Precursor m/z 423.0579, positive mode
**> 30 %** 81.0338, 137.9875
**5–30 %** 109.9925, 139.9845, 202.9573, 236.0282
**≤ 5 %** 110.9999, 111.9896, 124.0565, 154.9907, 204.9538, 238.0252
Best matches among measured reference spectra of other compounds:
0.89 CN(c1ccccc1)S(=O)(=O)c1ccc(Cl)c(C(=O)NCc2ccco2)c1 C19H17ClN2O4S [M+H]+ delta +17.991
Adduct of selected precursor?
[M+H]+
Formula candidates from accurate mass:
C19H16ClFN2O4S (+0.7 ppm), C15H14F3N2O7P (+3.7 ppm), C10H12F5N6O5P (-4.9 ppm); 313 CHNOPSFCl formulas within 10 ppm
Neutral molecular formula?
C19H16ClFN2O4S
SMILES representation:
CN(c1ccc(F)cc1)S(=O)(=O)c1ccc(Cl)c(C(=O)NCc2ccco2)c1
Common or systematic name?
2-chloro-5-[(4-fluorophenyl)(methyl)sulfamoyl]-N-[(furan-2-yl)methyl]benzamide
Instrument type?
Bruker timsTOF Pro 2
CE:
60 eV
CCS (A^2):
185.9
